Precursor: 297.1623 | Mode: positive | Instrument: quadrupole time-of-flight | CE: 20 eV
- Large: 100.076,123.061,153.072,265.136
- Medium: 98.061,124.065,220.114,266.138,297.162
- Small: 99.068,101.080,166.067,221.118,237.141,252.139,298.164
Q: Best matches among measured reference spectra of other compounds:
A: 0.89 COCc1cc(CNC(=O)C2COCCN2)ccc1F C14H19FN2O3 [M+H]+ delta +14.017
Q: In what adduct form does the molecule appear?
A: [M+H]+
Q: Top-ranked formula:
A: C15H21FN2O3
Q: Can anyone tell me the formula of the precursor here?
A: C15H22FN2O3+
Q: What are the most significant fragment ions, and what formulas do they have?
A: 265.136 C14H18FN2O2+; 220.114 C13H15FNO+; 153.072 C9H10FO+; 123.061 C8H8F+; 100.076 C5H10NO+
Q: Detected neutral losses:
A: CH4O (methanol) to 265.136
Q: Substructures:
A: amide; methoxy; secondary amine; benzene ring; morpholine; aryl fluoride
Q: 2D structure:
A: COCc1cc(CNC(=O)C2NCCOC2C)ccc1F
